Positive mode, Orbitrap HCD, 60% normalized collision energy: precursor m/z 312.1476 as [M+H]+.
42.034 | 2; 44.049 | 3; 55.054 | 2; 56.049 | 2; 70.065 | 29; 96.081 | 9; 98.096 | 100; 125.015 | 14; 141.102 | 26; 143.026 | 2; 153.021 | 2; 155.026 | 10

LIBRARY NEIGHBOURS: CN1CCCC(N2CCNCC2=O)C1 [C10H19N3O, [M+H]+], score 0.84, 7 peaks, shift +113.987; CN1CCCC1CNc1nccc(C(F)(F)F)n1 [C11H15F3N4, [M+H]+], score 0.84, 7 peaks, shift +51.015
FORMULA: C15H22ClN3O2
FRAGMENTS: 155.026 C8H8ClO+, 141.102 C7H13N2O+, 125.015 C7H6Cl+, 98.096 C6H12N+, 70.065 C4H8N+
GROUPS: methoxy; tertiary amine; urea; benzene ring; pyrrolidine; aryl chloride
SMILES: COc1cc(Cl)ccc1CNC(=O)NCC1CCCN1C
NAME: 1-[(4-chloro-2-methoxyphenyl)methyl]-3-[(1-methylpyrrolidin-2-yl)methyl]urea
